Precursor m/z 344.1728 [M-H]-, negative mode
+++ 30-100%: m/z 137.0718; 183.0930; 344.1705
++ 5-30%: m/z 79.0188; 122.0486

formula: C17H23N5O3
precursor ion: C17H22N5O3-
fragments: 137.0718 C7H9N2O-, 122.0486 C6H6N2O-
smiles: Cc1nn(C)c(=O)c(C(=O)Nc2cc(C3CCCOC3)nn2C)c1C
instrument: Orbitrap ID-X, MSn scans merged into one pseudo-MS2
collision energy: NCE 20/30/40/60 merged
